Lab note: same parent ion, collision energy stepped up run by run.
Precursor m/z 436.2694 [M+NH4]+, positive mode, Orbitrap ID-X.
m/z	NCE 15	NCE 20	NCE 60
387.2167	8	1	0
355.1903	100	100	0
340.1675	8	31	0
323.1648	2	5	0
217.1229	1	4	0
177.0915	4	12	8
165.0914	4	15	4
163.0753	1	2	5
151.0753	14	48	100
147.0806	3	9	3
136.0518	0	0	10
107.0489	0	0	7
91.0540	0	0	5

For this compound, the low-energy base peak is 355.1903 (C22H27O4+) and the high-energy base peak is 151.0753 (C9H11O2+).
{"fragments": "355.1903 C22H27O4+; 177.0915 C11H13O2+; 165.0914 C10H13O2+; 151.0753 C9H11O2+; 136.0518 C8H8O2+", "formula": "C24H34O6", "class": "Dibenzylbutane lignans", "smiles": "COCC(Cc1ccc(OC)c(OC)c1)C(COC)Cc1ccc(OC)c(OC)c1", "name": "Phyllanthin"}
